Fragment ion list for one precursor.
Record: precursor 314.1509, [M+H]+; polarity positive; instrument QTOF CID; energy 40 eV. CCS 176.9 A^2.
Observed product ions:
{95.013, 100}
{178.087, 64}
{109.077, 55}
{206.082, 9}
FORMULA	C17H19N3O3
NAME	1-(furan-2-carbonyl)-N-(2-methylpyridin-4-yl)piperidine-2-carboxamide
SMILES	Cc1cc(NC(=O)C2CCCCN2C(=O)c2ccco2)ccn1
